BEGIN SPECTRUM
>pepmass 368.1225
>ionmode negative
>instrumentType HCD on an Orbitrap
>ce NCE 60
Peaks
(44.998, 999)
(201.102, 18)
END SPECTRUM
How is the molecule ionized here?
[M+HCOO]-
Molecular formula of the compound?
C16H16F3N3O
Structure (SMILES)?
NC(=O)C1CCN(c2ccnc3cc(C(F)(F)F)ccc23)CC1
